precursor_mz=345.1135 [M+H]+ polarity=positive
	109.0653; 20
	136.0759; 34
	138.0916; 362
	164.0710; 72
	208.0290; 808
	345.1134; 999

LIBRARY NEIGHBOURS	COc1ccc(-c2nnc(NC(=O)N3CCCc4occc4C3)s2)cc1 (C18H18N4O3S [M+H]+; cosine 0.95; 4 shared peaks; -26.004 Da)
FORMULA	C15H16N6O2S
SMILES	C1c2ccoc2CCCN1C(=O)Nc1nnc(-c2cn[nH]c2C)s1
INSTRUMENT	Bruker timsTOF Pro 2
COLLISION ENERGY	20 eV
CCS	183.9
